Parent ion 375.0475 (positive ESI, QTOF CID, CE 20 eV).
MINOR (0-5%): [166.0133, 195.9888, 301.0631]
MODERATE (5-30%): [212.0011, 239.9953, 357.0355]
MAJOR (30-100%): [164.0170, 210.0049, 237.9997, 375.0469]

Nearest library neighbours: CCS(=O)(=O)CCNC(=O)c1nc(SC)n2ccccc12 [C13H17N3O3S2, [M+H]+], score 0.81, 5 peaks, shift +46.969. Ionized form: [M+H]+. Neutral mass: 374.0395. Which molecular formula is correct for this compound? C17H14N2O4S2. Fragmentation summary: 357.0355 C17H13N2O3S2+, 237.9997 C10H8NO2S2+, 210.0049 C9H8NOS2+, 195.9888 C8H6NOS2+, 164.0170 C8H6NOS+. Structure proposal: O=C(CSCc1csc(-c2ccco2)n1)Nc1ccc2c(c1)OCO2.
